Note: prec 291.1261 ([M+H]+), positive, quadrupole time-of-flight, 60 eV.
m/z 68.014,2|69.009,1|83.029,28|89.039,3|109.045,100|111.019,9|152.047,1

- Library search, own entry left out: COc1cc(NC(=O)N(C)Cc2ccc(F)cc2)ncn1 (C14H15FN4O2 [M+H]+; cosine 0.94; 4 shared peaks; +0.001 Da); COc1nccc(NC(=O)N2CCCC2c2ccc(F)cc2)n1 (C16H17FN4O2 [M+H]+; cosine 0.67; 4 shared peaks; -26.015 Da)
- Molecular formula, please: C14H15FN4O2
- Parent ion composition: C14H16FN4O2+
- Assign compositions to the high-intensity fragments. 109.045 C7H6F+
- Translate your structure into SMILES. C(c1cccc(F)c1)N(C)C(=O)Nc1cc(OC)ncn1
